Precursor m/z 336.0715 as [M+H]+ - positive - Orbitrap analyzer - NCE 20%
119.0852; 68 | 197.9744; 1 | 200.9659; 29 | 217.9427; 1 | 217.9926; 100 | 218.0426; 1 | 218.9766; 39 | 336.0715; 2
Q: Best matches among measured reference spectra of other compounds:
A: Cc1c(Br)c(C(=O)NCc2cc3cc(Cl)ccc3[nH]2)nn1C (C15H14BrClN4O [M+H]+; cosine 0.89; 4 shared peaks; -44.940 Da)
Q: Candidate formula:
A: C15H18BrN3O
Q: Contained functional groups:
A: amide; benzene ring; pyrazole; aryl bromide
Q: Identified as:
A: 4-bromo-1,5-dimethyl-N-[1-(4-methylphenyl)ethyl]-1H-pyrazole-3-carboxamide
Q: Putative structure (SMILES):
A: Cc1ccc(C(C)NC(=O)c2nn(C)c(C)c2Br)cc1
